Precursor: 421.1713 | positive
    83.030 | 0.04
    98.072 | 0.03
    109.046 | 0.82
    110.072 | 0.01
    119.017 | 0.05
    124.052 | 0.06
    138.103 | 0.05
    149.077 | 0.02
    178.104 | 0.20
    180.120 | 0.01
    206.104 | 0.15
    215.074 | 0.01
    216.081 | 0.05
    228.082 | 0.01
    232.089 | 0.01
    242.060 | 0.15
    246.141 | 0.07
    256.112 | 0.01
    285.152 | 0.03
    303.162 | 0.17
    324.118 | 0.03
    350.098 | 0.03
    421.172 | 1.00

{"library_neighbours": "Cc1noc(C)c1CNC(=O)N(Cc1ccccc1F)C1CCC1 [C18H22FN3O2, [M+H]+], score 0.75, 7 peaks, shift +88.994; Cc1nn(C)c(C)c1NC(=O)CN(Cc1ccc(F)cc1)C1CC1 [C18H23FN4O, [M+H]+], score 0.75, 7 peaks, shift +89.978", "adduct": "[M+H]+", "neutral_mass": "420.1631", "formula": "C20H25FN4O3S", "rdbe": "10", "smiles": "Cc1cc(NC(=O)CN(Cc2cccc(F)c2)C2CC2)n(C2CCS(=O)(=O)C2)n1", "instrument": "Bruker timsTOF Pro 2", "collision_energy": "stepped 20/40/60 eV", "ccs": "197.3"}
